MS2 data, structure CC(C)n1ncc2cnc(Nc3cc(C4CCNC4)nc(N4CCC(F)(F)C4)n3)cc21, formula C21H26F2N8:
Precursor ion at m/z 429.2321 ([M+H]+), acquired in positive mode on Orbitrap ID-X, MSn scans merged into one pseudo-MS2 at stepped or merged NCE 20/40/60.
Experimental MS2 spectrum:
(429.2323, 100.0)
(358.1584, 25.7)
(356.1429, 25.0)
(238.1088, 18.7)
(94.0649, 17.3)
(226.1088, 13.5)
(370.1587, 11.5)
(400.2060, 11.2)
(197.0882, 9.9)
(136.0505, 8.6)
(398.1906, 7.3)
(65.0386, 7.0)
(133.0570, 5.7)
(178.0972, 5.7)
(198.1026, 5.3)
(222.0838, 4.8)
(92.0494, 4.6)
(202.1085, 4.5)
(224.0941, 4.4)
(336.1366, 4.3)
